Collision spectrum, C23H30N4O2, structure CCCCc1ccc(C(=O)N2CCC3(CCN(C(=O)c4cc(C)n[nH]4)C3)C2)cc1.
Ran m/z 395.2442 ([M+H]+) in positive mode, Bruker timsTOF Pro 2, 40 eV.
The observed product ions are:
strong (>30%): 161.0968 [C11H13O+]
medium (5-30%): 109.0398 [C5H5N2O+] 287.2119 [C18H27N2O+] 91.0543 [C7H7+]
weak (<5%): 133.1015 [C10H13+]
CCS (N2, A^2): 205.1
